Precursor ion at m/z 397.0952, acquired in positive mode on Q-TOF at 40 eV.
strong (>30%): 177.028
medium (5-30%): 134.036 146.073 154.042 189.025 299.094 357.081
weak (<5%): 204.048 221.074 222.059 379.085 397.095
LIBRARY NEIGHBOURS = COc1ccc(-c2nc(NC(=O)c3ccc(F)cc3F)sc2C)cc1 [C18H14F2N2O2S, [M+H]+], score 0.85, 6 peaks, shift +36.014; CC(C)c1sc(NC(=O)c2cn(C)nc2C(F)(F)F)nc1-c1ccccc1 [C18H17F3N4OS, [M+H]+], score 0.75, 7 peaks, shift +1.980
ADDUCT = [M+H]+
FORMULA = C17H15F3N4O2S
SMILES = COc1ccc(-c2nc(NC(=O)c3cn(C)nc3C(F)(F)F)sc2C)cc1
NAME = N-[4-(4-methoxyphenyl)-5-methyl-1,3-thiazol-2-yl]-1-methyl-3-(trifluoromethyl)-1H-pyrazole-4-carboxamide
